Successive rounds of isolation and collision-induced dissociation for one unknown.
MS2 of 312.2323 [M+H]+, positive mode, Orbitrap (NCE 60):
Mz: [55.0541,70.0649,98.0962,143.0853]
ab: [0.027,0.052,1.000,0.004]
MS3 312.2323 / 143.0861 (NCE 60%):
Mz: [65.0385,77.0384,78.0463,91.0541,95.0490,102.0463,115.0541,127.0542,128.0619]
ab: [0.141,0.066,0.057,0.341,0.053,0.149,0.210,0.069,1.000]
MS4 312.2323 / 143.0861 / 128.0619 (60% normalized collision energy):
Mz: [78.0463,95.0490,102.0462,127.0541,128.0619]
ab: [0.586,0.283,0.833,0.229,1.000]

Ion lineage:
C21H30NO+, minus C10H19NO gives C11H11+, minus CH3 gives C10H8+
1. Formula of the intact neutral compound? C21H29NO
2. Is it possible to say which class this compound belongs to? Amines
3. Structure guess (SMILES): OC(CCN1CCCCC1)(c1ccccc1)C1CC2C=CC1C2
4. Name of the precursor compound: biperiden
